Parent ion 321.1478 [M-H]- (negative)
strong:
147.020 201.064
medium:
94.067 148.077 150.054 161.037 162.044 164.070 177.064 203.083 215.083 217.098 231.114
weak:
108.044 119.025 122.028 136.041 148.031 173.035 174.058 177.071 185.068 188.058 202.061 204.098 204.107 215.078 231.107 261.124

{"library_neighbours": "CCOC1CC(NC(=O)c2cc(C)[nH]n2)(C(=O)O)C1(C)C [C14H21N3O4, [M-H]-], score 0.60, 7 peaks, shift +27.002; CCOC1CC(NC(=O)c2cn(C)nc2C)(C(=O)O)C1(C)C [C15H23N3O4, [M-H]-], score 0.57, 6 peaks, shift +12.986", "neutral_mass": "322.1529", "formula": "C16H22N2O5", "fragments": "231.114 C13H15N2O2-; 217.098 C12H13N2O2-; 162.044 C8H6N2O2-; 161.037 C8H5N2O2-; 147.020 C7H3N2O2-", "smiles": "c1(C(=O)NC2(C(=O)O)CC(OCC)C2(C)C)cc(OC)ccn1", "name": "3-ethoxy-1-(4-methoxypyridine-2-amido)-2,2-dimethylcyclobutane-1-carboxylic acid", "instrument": "Bruker timsTOF Pro 2", "collision_energy": "40 eV", "ccs": "186.4"}
